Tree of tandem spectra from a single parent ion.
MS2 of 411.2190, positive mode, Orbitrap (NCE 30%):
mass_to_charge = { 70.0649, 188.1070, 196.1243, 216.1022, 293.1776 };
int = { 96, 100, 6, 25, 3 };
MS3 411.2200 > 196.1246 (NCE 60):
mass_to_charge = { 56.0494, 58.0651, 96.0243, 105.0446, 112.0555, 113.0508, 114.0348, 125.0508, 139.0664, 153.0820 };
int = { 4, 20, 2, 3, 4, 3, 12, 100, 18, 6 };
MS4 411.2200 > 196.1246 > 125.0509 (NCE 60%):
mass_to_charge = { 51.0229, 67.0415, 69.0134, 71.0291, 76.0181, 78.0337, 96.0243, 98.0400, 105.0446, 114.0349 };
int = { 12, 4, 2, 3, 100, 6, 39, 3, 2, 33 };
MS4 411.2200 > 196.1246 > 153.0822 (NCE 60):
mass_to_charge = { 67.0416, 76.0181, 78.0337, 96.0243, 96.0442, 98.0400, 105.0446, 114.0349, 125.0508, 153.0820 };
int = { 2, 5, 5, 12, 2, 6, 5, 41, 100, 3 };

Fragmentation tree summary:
C23H28FN4O2+ -(C13H13NO2)-> C10H15FN3+ -(C4H9N)-> C6H6FN2+
C23H28FN4O2+ -(C13H13NO2)-> C10H15FN3+ -(C2H5N)-> C8H10FN2+
Ionization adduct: [M+H]+
What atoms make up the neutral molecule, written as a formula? C23H27FN4O2
Putative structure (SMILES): C1CCC(C(=O)N2CCCN(c3ncccc3F)CC2)N1C(=O)Cc1ccccc1
